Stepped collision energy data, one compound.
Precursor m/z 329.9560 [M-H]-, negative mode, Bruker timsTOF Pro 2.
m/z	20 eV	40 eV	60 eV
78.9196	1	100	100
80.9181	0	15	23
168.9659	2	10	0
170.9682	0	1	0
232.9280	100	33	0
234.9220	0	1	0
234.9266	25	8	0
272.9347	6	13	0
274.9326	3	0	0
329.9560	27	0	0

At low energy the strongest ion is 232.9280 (C7H6BrO2S-), but at high energy 78.9196 (Br-) outgrows it.
Formula: C10H10BrN3O3S. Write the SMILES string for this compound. c1(Br)ccc(C)c(S(=O)(=O)Nc2noc(C)n2)c1.
